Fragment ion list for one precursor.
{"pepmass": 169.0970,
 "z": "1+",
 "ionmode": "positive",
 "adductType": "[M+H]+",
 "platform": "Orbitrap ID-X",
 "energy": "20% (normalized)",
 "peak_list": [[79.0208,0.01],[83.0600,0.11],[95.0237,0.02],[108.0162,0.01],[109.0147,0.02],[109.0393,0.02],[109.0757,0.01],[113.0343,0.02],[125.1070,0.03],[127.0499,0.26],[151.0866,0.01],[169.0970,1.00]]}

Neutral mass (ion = [M+H]+): 169.0970 - 1.0073 = 168.0897 Da.
Just C8H12N2O2 matches inside 5 ppm; mass error -0.9 ppm, RDBE 4.
So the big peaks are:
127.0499 C5H7N2O2+, loss of propene (C3H6)
83.0600 C4H7N2+, loss of C4H6O2
Assigned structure Cc1[nH]nc(C(C)C)c1C(=O)O; molecular formula C8H12N2O2.
